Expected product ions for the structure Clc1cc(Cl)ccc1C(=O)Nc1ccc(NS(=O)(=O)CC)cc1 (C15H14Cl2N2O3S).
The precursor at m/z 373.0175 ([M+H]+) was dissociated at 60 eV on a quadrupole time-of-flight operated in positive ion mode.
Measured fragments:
strong (>30%): 144.9609 172.9559
medium (5-30%): 108.9839
Collision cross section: 189.0
